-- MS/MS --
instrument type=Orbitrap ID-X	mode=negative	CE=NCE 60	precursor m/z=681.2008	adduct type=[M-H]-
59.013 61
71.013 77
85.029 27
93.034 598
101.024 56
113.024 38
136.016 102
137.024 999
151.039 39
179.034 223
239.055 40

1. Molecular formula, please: C31H38O17
2. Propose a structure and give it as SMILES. COc1cc(C=CC(=O)OC2C(O)C(CO)OC2(CO)OC2OC(COC(=O)c3ccc(O)cc3)C(O)C(O)C2O)cc(OC)c1OC
3. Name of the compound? Tenuifoliside A
4. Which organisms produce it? Polygala tenuifolia, Polygala sibirica
